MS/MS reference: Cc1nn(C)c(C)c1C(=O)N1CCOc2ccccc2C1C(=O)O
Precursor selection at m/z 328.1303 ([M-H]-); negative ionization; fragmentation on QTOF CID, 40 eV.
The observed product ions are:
109.077 62 C6H9N2-
151.091 11
178.098 100 C9H12N3O-
179.032 3
Collision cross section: 249.3
